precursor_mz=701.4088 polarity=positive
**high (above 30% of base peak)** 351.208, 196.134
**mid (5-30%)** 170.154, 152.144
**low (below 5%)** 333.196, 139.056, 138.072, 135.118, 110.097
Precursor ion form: [2M+H]+
Anyone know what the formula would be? C19H27FN2O3
Write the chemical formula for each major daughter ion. 351.208 C19H28FN2O3+; 196.134 C11H18NO2+; 170.154 C10H20NO+; 152.144 C10H18N+
Any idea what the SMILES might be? O=C(NCc1ccc(CO)c(F)c1)N1CCC(C2CCCCO2)CC1
Instrument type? Bruker timsTOF Pro 2
Collision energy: stepped 20/40/60 eV
CCS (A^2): 265.4
